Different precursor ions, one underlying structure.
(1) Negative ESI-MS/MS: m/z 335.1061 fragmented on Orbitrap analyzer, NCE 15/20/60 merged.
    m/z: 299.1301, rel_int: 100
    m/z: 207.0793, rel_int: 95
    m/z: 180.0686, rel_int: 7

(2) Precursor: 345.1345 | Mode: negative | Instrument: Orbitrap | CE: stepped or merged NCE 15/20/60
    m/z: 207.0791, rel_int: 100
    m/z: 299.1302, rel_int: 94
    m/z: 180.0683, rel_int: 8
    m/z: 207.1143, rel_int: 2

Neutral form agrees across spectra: 300.1367 from 335.1061 as [M+Cl]-; 300.1363 from 345.1345 as [M+HCOO]-.
formula: C19H16N4
fragments: from the [M+HCOO]- precursor, 207.0791 C13H9N3-
smiles: c1cncc(CNc2cccc(-c3nc4ccccc4[nH]3)c2)c1
